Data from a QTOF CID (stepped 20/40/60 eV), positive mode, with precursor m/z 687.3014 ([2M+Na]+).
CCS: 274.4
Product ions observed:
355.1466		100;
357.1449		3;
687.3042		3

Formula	C18H24N2O2S
